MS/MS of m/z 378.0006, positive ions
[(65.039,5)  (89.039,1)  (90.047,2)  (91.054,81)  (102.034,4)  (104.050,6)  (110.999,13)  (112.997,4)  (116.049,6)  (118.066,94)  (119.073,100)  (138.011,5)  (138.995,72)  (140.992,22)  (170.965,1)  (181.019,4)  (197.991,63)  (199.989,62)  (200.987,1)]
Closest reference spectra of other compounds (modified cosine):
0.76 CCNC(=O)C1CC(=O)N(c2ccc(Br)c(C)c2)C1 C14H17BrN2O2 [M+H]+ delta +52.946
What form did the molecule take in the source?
[M+H]+
Monoisotopic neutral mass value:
376.9931
What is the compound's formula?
C16H13BrClN3O
SMILES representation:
Cc1ccc(NCc2nnc(-c3ccccc3Cl)o2)c(Br)c1
Identify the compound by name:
2-bromo-N-{[5-(2-chlorophenyl)-1,3,4-oxadiazol-2-yl]methyl}-4-methylaniline
Which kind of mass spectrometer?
Bruker timsTOF Pro 2
Collision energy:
60 eV
CCS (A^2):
191.4
